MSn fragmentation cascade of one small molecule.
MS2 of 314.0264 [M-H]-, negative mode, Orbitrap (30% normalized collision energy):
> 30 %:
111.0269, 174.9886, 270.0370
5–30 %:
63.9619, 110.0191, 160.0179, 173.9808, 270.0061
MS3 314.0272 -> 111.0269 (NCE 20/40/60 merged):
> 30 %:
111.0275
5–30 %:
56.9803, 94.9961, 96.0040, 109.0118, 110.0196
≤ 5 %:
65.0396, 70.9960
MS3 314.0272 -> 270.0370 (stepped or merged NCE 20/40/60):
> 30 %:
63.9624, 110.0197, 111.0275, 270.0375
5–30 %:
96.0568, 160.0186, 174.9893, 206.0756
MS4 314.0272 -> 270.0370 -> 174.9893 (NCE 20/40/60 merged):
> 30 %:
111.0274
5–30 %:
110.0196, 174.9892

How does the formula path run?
C11H12N3O4S2- -(C5H5N3O4S)-> C6H7S-
C11H12N3O4S2- -(CO2)-> C10H12N3O2S2- -(C4H5N3)-> C6H7O2S2-
Question: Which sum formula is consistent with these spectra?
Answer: C11H13N3O4S2
Question: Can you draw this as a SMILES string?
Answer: c1(C)cc(S(=O)(=O)Nc2cnn(CC(=O)O)c2)c(C)s1
